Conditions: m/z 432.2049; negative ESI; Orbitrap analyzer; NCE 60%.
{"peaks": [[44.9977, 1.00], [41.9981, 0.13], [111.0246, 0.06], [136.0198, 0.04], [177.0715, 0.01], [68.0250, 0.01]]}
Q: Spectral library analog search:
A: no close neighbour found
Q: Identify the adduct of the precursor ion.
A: [M+HCOO]-
Q: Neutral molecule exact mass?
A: 387.2071
Q: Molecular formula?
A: C20H26FN5O2
Q: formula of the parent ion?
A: C21H27FN5O4-
Q: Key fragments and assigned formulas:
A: 111.0246 C6H4FO-; 41.9981 CNO-
Q: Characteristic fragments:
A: 41.9981 = cyanate
Q: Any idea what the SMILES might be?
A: CC1(C)CC(NC(=O)N2CCC(Cn3ccnn3)CC2)c2ccc(F)cc2O1
